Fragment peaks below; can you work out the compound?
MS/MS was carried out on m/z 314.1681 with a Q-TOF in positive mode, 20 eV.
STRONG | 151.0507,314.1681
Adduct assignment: [M+H]+
MolecularFormula: C15H21F2N3O2
Assigned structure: O=C(NC(C(F)F)C1CCCCC1)c1cc2n(n1)CCCO2
